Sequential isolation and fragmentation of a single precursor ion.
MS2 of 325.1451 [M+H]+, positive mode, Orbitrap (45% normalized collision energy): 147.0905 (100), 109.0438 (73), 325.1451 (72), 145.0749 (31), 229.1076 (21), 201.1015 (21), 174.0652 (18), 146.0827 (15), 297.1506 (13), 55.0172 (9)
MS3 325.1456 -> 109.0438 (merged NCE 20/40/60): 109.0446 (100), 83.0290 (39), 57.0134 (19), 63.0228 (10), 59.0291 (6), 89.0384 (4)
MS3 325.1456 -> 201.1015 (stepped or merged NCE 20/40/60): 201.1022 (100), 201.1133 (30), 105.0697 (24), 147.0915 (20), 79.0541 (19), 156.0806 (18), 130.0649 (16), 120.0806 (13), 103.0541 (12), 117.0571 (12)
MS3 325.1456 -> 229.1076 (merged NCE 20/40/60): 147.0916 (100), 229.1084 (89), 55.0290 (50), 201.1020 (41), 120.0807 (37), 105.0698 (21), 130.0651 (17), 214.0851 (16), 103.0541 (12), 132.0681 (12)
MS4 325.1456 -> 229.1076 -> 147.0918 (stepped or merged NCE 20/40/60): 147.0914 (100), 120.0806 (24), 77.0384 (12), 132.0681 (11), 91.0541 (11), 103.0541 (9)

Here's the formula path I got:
C18H18FN4O+ -(C6H5F)-> C12H13N4O+
Q: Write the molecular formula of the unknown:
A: C18H17FN4O
Q: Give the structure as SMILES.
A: Cc1cccc(Nc2nc(=O)c(Cc3ccc(F)cc3)n[nH]2)c1C
